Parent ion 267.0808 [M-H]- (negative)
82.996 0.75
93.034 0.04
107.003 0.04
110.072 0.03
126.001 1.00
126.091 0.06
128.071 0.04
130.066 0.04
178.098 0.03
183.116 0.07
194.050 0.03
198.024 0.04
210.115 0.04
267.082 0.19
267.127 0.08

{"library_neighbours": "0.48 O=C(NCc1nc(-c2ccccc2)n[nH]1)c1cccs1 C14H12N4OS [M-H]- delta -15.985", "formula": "C12H16N2O3S", "smiles": "O=C(NCCC(=O)N1CCOCC1)c1cccs1", "instrument": "Bruker timsTOF Pro 2", "collision_energy": "20/40/60 eV combined", "ccs": "161.2"}
